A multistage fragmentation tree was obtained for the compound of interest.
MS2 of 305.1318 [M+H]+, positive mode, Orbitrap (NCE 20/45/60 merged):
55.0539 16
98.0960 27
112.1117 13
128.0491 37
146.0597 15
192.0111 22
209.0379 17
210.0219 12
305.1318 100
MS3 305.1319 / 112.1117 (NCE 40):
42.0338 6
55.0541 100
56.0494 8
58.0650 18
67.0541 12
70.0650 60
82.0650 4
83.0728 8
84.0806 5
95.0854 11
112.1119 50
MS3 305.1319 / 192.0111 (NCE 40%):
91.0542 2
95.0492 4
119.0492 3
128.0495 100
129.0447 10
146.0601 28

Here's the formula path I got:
C16H21N2O2S+, minus C9H7NO2S gives C7H14N+
C16H21N2O2S+, minus C7H15N gives C9H6NO2S+
Which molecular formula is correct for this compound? C16H20N2O2S
Connectivity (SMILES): CC1CCCC(C)N1S(=O)(=O)c1cccc2cccnc12
